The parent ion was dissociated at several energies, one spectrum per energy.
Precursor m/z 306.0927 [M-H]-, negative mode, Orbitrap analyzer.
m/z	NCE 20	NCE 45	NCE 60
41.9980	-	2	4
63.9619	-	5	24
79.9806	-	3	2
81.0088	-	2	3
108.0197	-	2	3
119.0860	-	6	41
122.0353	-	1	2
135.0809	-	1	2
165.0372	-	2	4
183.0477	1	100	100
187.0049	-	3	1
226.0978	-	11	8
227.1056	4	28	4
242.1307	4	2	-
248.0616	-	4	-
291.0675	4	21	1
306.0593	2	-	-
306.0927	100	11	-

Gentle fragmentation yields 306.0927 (C14H16N3O3S-) as the main ion, while stronger fragmentation makes 183.0477 (C9H11O2S-) the main ion.
{"fragments": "291.0675 C13H13N3O3S-; 183.0477 C9H11O2S-; 119.0860 C9H11-; 63.9619 O2S-", "formula": "C14H17N3O3S", "smiles": "COc1ncc(NS(=O)(=O)c2c(C)cc(C)cc2C)cn1"}
